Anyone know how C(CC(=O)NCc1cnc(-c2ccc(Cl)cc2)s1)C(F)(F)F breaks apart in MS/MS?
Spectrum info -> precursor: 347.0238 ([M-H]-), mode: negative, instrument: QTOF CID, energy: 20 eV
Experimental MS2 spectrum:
99.013 : 26
112.020 : 122
150.002 : 52
193.983 : 46
207.999 : 114
232.994 : 25
259.011 : 37
259.995 : 23
287.005 : 210
307.012 : 1000
327.018 : 283
347.024 : 22
